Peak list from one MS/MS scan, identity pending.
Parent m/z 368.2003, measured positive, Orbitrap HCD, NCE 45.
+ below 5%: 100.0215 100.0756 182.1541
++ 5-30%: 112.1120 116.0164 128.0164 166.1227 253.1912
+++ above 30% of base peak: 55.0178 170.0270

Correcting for [M+H]+, the parent compound comes out at 368.2003 - 1.0073 = 367.1930 Da.
Searched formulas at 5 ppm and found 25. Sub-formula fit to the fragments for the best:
C18H29N3O3S +0.2 ppm, 100%
C16H23F2N7O -0.5 ppm, 79%
C12H30N7O2PS +3.0 ppm, 100%
C11H26FN9O2S +4.4 ppm, 100%
Equal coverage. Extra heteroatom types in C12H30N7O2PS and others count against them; C18H29N3O3S stands (+0.2 ppm, RDBE 6).
Peak-by-peak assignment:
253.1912 C14H25N2O2+, loss of C4H5NOS
170.0270 C7H8NO2S+, loss of C11H22N2O
116.0164 C4H6NOS+, loss of C14H24N2O2
112.1120 C7H14N+, loss of C11H16N2O3S
55.0178 C3H3O+, loss of C15H27N3O2S
Assigned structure Cc1csc(=O)n1CCC(=O)N1CCC(CCN2CCOCC2)CC1; molecular formula C18H29N3O3S.
